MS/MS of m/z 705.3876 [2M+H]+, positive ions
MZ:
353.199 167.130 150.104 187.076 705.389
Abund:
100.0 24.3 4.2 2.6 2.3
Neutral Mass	352.1899
Formula	C20H24N4O2
Fragments	353.199 C20H25N4O2+; 167.130 C8H15N4+; 150.104 C8H12N3+
Groups	amide, benzene ring
Smiles	Cn1c(CNC(=O)C2CC23CCOc2ccccc23)nnc1C1CCC1
Instrument	Bruker timsTOF Pro 2
Collision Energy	20/40/60 eV combined
Ccs	242.1
